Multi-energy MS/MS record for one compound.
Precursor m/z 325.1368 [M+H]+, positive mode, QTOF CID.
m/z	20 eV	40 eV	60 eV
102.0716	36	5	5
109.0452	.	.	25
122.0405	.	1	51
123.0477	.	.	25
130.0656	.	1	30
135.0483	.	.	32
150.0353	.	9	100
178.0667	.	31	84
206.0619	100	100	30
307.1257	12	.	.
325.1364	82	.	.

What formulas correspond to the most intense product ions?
307.1257 C16H17F2N2O2+; 178.0667 C10H9FNO+; 150.0353 C8H5FNO+; 135.0483 C8H6FN+; 130.0656 C9H8N+; 123.0477 C7H6FN+; 122.0405 C7H5FN+; 109.0452 C7H6F+
Which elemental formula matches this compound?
C16H18F2N2O3
Proposed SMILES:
N1(C(=O)c2cc(N3CCCC3=O)ccc2F)CC(F)CC1CO
What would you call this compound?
1-{4-fluoro-3-[(2S,4S)-4-fluoro-2-(hydroxymethyl)pyrrolidine-1-carbonyl]phenyl}pyrrolidin-2-one
